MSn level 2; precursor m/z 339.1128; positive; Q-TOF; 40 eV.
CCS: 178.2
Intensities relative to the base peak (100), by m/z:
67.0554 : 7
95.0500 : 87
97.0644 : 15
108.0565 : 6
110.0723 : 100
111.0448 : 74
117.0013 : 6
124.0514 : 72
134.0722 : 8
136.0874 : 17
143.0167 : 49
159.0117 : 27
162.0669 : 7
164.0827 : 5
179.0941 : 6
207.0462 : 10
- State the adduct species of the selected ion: [M+H]+
- Monoisotopic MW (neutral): 338.1049
- The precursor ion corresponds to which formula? C14H19N4O4S+
- Top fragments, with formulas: 159.0117 C6H7O3S+, 143.0167 C6H7O2S+, 124.0514 C5H6N3O+, 110.0723 C5H8N3+, 95.0500 C6H7O+
- formula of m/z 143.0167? C6H7O2S+
- Loss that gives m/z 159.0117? C8H12N4O
- What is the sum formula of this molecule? C14H18N4O4S
- Degree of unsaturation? 8
- Which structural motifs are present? lactam, sulfonamide, furan, pyrazole
- Deduced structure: Cc1cc(S(=O)(=O)NC2CCN(c3ccn(C)n3)C2=O)c(C)o1
